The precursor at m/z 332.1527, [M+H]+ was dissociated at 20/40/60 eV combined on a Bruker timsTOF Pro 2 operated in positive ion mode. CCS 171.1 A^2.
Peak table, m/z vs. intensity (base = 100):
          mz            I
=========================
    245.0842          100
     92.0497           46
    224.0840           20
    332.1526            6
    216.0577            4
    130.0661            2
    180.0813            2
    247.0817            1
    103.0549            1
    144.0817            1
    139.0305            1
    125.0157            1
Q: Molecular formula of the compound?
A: C18H22ClN3O
Q: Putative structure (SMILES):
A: Clc1ccccc1C(CNCc1cccnc1)N1CCOCC1
